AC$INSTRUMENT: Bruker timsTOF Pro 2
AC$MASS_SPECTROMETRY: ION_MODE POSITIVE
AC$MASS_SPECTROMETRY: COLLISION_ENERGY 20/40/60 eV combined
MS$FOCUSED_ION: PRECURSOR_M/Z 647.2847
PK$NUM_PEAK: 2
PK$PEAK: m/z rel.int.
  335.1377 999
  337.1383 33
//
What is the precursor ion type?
[2M+Na]+
Exact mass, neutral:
312.1474
Candidate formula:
C18H20N2O3
Assign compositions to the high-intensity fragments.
335.1377 C18H20N2NaO3+
